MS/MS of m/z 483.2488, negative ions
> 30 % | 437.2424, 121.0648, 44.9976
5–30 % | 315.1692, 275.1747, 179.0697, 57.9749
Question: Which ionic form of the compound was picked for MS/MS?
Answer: [M+HCOO]-
Question: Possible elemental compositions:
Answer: C19H31FN8O3 (+0.6 ppm), C19H39FN4O2S2 (+1.7 ppm), C16H32F2N8O4 (-2.0 ppm), C20H39ClN2O6 (+2.1 ppm), C26H34N2O4 (-2.9 ppm); 43 CHNOPSFCl formulas within 5 ppm
Question: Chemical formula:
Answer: C26H34N2O4
Question: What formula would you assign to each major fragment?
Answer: 437.2424 C26H33N2O4-; 315.1692 C18H23N2O3-; 275.1747 C16H23N2O2-; 121.0648 C8H9O-
Question: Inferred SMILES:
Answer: Cc1ccc(C)c(OCC(=O)NC2CCCCC2NC(=O)COc2cc(C)ccc2C)c1
Question: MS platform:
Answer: Orbitrap ID-X
Question: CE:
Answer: 20% (normalized)
